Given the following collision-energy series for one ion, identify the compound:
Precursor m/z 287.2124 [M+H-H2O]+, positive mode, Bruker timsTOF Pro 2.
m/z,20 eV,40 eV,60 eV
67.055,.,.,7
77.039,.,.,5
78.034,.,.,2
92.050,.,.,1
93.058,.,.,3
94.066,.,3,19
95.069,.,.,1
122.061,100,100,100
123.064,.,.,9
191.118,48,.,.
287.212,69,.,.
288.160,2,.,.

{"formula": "C18H28N2O2", "smiles": "Cc1ccc(C(=O)N2CCCC2C2CCCCC2(C)O)n1C"}
